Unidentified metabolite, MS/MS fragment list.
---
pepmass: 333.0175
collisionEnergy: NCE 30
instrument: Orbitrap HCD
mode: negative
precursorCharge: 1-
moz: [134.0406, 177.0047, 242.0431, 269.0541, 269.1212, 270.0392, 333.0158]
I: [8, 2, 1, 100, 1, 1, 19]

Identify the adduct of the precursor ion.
[M-H]-
Give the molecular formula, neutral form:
C15H11FN2O2S2
Resolved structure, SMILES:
NS(=O)(=O)c1ccc(-c2sncc2-c2ccc(F)cc2)cc1
